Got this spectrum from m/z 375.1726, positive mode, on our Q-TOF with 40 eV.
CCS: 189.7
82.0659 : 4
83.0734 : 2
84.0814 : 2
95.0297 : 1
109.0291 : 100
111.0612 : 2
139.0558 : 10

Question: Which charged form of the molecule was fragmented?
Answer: [M+H]+
Question: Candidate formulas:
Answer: C20H23FN2O4 (+3.0 ppm), C17H27ClF4O2 (+4.7 ppm), C16H32Cl2O5 (+7.1 ppm); 91 CHNOPSFCl formulas within 10 ppm
Question: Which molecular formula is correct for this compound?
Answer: C20H23FN2O4
Question: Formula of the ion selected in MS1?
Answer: C20H24FN2O4+
Question: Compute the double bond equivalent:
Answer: 10
Question: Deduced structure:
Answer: Cc1occc1C(=O)NC1CCN(C(=O)C(C)Oc2cccc(F)c2)CC1
